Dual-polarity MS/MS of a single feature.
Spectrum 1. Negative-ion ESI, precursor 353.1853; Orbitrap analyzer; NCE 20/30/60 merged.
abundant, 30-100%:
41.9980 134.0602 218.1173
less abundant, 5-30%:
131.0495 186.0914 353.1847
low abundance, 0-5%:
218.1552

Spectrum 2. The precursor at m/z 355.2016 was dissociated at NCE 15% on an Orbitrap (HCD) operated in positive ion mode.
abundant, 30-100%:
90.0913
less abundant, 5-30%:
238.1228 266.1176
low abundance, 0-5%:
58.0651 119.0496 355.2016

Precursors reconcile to 354.1926 from 353.1853 as [M-H]-, 354.1943 from 355.2016 as [M+H]+.
Q: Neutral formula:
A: C21H26N2O3
Q: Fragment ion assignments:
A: from the [M+H]+ precursor, 266.1176 C17H16NO2+, 238.1228 C16H16NO+, 119.0496 C8H7O+, 90.0913 C4H12NO+, 58.0651 C3H8N+
Q: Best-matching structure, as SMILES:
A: COCCCNC(=O)C(Cc1ccccc1)NC(=O)c1ccc(C)cc1
